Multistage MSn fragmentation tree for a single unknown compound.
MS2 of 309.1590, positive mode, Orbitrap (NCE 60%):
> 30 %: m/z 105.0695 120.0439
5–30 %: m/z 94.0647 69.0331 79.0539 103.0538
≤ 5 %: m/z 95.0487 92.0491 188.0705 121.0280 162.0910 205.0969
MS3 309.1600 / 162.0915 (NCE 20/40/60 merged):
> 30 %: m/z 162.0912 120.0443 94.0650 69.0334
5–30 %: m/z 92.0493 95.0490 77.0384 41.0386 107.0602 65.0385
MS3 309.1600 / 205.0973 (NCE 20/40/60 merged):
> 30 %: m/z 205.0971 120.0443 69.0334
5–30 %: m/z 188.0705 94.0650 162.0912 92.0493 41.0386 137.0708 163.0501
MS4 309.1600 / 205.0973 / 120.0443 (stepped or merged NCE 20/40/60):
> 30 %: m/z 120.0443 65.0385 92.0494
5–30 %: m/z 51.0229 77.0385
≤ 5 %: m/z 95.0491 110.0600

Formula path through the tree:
C19H21N2O2+, minus C9H9NO gives C10H12NO+
C19H21N2O2+, minus C8H8 gives C11H13N2O2+, minus C4H7NO gives C7H6NO+
Which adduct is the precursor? [M+H]+. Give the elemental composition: C19H20N2O2. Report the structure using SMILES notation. CC(NC(=O)c1ccc(NC(=O)C2CC2)cc1)c1ccccc1.
